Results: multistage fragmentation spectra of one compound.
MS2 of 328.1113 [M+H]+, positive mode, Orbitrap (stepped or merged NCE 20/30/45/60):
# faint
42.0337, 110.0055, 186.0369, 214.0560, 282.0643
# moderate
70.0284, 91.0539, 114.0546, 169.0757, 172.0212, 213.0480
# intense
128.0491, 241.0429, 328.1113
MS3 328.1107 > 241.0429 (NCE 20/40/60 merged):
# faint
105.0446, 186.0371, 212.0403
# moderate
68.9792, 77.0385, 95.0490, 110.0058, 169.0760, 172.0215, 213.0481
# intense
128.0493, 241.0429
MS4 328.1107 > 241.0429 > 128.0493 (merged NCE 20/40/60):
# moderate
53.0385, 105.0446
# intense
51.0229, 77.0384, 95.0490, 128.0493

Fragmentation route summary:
C17H18N3O2S+ -(C4H9NO)-> C13H9N2OS+
Top-ranked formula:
C17H17N3O2S
Proposed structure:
Cc1nn(-c2ccccc2)c2sc(C(=O)N3CCOCC3)cc12
